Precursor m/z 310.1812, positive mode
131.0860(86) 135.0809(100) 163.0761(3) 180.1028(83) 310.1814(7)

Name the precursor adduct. [M+H]+. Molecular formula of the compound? C20H23NO2. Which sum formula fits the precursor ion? C20H24NO2+. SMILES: Cc1cccc(OC(C)C(=O)NC2CCCc3ccccc32)c1. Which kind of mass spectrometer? Orbitrap ID-X. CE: NCE 15%.
